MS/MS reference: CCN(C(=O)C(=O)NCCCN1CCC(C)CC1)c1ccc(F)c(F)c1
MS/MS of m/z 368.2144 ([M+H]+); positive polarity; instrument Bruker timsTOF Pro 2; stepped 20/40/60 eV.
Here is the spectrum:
100.1125  4, 112.1125  15, 113.0712  4, 128.0310  6, 138.1282  4, 140.1438  4, 156.0260  28, 183.1497  82, 184.0574  22, 269.1100  9, 368.2152  100
